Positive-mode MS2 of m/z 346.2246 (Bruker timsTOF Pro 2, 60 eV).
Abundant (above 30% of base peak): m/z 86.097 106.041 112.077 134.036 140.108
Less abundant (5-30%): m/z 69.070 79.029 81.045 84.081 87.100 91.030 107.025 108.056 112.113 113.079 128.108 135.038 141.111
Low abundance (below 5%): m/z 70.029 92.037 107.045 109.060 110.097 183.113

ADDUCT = [M+H]+
FORMULA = C18H27N5O2
SMILES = CC(C)(C)n1cc(C#N)cc1NC(=O)NCCC(=O)N1CCCCC1
NAME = 3-(1-tert-butyl-4-cyano-1H-pyrrol-2-yl)-1-[3-oxo-3-(piperidin-1-yl)propyl]urea
